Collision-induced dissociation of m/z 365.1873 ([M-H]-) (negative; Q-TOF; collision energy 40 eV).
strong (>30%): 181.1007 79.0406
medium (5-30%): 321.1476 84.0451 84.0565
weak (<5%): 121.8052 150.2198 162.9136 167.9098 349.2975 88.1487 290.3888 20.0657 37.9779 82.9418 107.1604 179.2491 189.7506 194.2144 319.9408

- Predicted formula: C22H26N2O3
- Report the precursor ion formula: C22H25N2O3-
- Present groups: amide, alcohol, benzene ring
- Write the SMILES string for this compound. Cc1ccc(C(NC(=O)C(NC(=O)C2CC2)C(C)O)c2ccccc2)cc1
